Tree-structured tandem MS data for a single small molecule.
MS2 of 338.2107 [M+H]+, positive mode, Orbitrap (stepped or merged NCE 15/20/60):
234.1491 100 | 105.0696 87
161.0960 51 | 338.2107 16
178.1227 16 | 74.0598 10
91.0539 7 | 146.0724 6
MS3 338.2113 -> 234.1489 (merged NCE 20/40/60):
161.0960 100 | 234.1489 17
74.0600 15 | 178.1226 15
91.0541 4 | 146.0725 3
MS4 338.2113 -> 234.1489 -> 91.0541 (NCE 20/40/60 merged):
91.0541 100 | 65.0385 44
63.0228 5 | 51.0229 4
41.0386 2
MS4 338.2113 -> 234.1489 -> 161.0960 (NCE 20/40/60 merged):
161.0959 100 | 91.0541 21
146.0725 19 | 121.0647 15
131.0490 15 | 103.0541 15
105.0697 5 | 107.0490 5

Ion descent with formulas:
C22H28NO2+ -(C8H8)-> C14H20NO2+ -(C7H13NO2)-> C7H7+
C22H28NO2+ -(C8H8)-> C14H20NO2+ -(C3H7NO)-> C11H13O+
Formula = C22H27NO2
Smiles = CCC(=O)N(C1CCc2c(cccc2OC)C1)C(C)c1ccccc1
